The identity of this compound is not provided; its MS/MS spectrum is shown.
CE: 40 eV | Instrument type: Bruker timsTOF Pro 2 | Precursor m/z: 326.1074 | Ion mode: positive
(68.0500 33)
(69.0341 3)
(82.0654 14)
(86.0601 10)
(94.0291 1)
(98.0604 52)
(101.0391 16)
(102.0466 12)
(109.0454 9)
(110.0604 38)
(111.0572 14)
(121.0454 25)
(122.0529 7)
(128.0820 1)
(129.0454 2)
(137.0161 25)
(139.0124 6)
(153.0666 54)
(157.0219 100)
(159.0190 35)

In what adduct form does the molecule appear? [M+H]+. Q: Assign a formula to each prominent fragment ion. 157.0219 C8H7ClF+; 153.0666 C7H9N2O2+; 121.0454 C8H6F+; 110.0604 C6H8NO+; 101.0391 C8H5+; 98.0604 C5H8NO+; 82.0654 C5H8N+; 68.0500 C4H6N+. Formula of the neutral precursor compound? C15H17ClFN3O2. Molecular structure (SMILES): Cc1noc(C)c1CNC(=O)NC(C)c1ccc(F)c(Cl)c1. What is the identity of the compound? 1-[1-(3-chloro-4-fluorophenyl)ethyl]-3-[(3,5-dimethyl-1,2-oxazol-4-yl)methyl]urea.
